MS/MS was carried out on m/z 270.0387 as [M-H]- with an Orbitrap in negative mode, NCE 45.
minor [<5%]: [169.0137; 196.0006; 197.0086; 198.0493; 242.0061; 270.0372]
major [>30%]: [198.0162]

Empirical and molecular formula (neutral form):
C12H8F3NO3
2D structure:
CCOC(=O)c1c[nH]c2c(F)c(F)c(F)cc2c1=O
